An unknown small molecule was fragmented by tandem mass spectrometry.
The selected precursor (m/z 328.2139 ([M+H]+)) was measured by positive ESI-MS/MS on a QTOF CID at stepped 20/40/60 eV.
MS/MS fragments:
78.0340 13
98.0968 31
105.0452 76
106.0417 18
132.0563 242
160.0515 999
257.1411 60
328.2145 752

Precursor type [M+H]+; M(neutral) = 328.2139 - 1.0073 = 327.2066 Da.
The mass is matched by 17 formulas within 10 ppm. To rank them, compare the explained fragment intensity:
C18H25N5O +2.2 ppm, 100%
C10H27ClFN9 +1.3 ppm, 76%
C15H26FN5O2 -1.3 ppm, 10%
C16H30N3O2P -2.9 ppm, 10%
C15H29N5OS -8.1 ppm, 10%
The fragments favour C18H25N5O (+2.2 ppm; RDBE 9).
Explained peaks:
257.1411 C14H17N4O+, loss of pyrrolidine (C4H9N)
160.0515 C8H6N3O+, loss of C10H20N2
132.0563 C7H6N3+, loss of C11H20N2O
98.0968 C6H12N+, loss of C12H14N4O
Fragment-to-structure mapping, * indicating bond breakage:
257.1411 *CC1CCN(C(=O)c2cnc3n[nH]c(C)c3c2)CC1
160.0515 *C(=O)c1cnc2n[nH]c(C)c2c1
132.0563 *c1cnc2n[nH]c(C)c2c1
Final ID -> Cc1[nH]nc2ncc(C(=O)N3CCC(CN4CCCC4)CC3)cc12 | C18H25N5O
